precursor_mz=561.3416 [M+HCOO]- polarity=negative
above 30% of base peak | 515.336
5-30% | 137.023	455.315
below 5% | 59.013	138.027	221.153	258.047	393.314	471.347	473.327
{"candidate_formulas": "C26H48F4O5 (-0.8 ppm), C27H49F5OS (+1.9 ppm), C27H52F4S2 (-2.4 ppm), C31H48O6 (-3.3 ppm), C30H48F4S (+4.1 ppm); 53 CHNOPSFCl formulas within 5 ppm", "formula": "C31H48O6", "fragments": "515.336 C31H47O6-, 455.315 C29H43O4-, 137.023 C7H5O3-, 59.013 C2H3O2-", "neutral_losses": "CH2O2 (formic acid from the adduct) to 515.336", "class": "Steroids and steroid derivatives / Steroid esters", "name": "fusidic acid", "smiles": "CC(=O)OC1CC2(C)C(CC(O)C3C4(C)CCC(O)C(C)C4CCC32C)C1=C(CCC=C(C)C)C(=O)O", "reported_from": "Escherichia coli", "instrument": "Orbitrap ID-X", "collision_energy": "15% (normalized)"}
